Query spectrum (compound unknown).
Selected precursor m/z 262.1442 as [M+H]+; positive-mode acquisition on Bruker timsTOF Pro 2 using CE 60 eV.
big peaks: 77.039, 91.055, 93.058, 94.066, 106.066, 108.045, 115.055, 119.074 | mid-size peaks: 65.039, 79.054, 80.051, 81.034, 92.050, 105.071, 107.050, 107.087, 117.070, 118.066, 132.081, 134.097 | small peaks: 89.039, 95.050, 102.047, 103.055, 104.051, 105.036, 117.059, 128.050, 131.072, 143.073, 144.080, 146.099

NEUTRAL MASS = 261.1365
FRAGMENTS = 115.055 C9H7+; 106.066 C7H8N+; 94.066 C6H8N+; 93.058 C6H7N+; 77.039 C6H5+
FORMULA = C15H19NO3
RDBE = 7
GROUPS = carboxylic acid; amide; benzene ring
SMILES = C=CCCC(=O)Nc1ccc(C(C)(C)C(=O)O)cc1
